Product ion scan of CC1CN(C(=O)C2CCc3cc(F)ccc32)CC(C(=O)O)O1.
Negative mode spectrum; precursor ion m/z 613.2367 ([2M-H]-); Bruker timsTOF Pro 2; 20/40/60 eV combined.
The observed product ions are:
{144.0668:224 (C6H10NO3-) / 262.1246:21 (C15H17FNO2-) / 306.1152:1000 (C16H17FNO4-)}
